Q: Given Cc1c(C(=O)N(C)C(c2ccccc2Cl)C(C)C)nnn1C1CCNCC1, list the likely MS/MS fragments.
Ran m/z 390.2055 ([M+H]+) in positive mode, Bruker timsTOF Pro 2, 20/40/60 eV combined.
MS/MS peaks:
strong (>30%): 84.0816 125.0160 153.1391 224.1511 390.2071
medium (5-30%): 82.0657 136.0761 167.0631
Ion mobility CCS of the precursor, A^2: 197.9
